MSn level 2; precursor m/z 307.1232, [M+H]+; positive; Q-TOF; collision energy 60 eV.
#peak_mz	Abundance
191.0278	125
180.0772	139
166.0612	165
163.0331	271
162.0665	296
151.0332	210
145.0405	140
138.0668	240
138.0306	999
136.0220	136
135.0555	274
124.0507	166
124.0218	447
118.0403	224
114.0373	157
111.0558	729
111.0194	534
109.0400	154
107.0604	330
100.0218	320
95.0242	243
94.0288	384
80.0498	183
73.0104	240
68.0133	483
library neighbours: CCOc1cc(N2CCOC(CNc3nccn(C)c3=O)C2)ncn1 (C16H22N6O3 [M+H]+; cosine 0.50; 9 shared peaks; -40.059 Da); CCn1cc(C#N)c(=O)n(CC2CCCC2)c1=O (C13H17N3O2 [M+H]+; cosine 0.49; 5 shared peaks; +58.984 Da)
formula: C14H18N4O2S
rdbe: 8
smiles: CCOc1cc(N2CCOC(c3nc(C)cs3)C2)ncn1
